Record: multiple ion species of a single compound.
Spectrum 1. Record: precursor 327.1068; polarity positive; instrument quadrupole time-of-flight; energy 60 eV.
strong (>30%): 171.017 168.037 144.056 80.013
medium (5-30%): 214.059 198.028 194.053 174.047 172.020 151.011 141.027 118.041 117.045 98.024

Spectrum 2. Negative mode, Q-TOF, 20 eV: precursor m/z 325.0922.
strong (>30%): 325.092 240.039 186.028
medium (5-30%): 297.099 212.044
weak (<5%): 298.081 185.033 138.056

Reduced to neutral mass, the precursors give 326.0995 from 327.1068 as [M+H]+, 326.0995 from 325.0922 as [M-H]-.
FORMULA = C14H13F3N4O2
FRAGMENTS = from the [M+H]+ precursor, 174.047 C9H5FN3+, 171.017 C7H2F3N2+, 144.056 C8H6N3+, 98.024 C4H4NO2+, 80.013 C4H2NO+
SMILES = CC(C)N1C(=O)CC(Nc2nc(C(F)(F)F)ccc2C#N)C1=O
